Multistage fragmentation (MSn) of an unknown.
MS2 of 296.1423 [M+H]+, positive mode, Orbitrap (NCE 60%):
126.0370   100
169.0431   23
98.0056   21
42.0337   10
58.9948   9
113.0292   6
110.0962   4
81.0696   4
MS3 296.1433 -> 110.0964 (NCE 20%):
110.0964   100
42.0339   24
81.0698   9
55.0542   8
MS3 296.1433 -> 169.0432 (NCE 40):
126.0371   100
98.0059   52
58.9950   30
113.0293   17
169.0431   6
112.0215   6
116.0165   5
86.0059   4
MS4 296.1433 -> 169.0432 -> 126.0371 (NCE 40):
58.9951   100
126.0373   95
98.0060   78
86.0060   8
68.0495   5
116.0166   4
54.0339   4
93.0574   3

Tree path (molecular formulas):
C14H22N3O2S+ -(C7H10N2O2S)-> C7H12N+
C14H22N3O2S+ -(C7H13NO)-> C7H9N2OS+ -(CHNO)-> C6H8NS+
1. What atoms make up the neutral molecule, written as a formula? C14H21N3O2S
2. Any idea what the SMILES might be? CC(CNC(=O)N1CCC2(CCO2)CC1)c1nccs1
